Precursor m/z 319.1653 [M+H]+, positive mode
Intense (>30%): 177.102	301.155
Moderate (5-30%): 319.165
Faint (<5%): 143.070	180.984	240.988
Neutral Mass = 318.1580
Formula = C17H22N2O4
Fragments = 301.155 C17H21N2O3+, 177.102 C10H13N2O+
Class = Indoles and derivatives
Groups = carboxylic acid; amide; benzene ring
Smiles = CC(=O)N1CCc2cc(NC(=O)CC(C)(C)CC(=O)O)ccc21
Instrument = Orbitrap ID-X
Collision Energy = NCE 15%
